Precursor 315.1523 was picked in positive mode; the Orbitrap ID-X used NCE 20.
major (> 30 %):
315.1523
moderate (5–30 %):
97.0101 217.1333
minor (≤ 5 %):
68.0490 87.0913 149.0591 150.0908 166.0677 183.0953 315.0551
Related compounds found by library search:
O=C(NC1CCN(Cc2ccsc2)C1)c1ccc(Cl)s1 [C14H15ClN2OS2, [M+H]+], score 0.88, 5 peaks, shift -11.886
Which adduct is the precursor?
[M+H]+
MolecularFormula:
C18H22N2OS
Identify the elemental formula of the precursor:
C18H23N2OS+
Title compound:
2-(3-methylphenyl)-N-{1-[(thiophen-3-yl)methyl]pyrrolidin-3-yl}acetamide
Give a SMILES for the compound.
Cc1cccc(CC(=O)NC2CCN(Cc3ccsc3)C2)c1
